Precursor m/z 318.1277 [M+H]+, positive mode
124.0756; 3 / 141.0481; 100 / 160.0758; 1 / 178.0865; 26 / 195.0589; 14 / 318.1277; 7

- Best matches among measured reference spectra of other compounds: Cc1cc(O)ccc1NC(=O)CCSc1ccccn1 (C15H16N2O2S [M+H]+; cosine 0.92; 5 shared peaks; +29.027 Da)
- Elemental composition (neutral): C16H19N3O2S
- Give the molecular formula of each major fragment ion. 195.0589 C9H11N2OS+, 178.0865 C10H12NO2+, 141.0481 C6H9N2S+
- If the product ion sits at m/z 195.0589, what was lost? C7H9NO
- SMILES: COc1ccccc1NC(=O)CCSc1nc(C)cc(C)n1
- Instrument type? Orbitrap ID-X
- Which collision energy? NCE 20
